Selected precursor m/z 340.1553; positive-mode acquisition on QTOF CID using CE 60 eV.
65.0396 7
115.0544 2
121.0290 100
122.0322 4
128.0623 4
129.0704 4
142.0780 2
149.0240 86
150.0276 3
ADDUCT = [M+H]+
CANDIDATE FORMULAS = C20H21NO4 (+2.8 ppm), C14H23F2NO6 (-3.9 ppm), C18H18FN5O (-4.5 ppm), C10H20ClF2N9 (-5.3 ppm); 47 CHNOPSFCl formulas within 10 ppm
FORMULA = C20H21NO4
FRAGMENTS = 149.0240 C8H5O3+, 121.0290 C7H5O2+, 65.0396 C5H5+
GROUPS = amide, alcohol, benzene ring, piperidine
SMILES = O=C(c1ccc2c(c1)OCO2)N1CCC(c2ccccc2CO)CC1
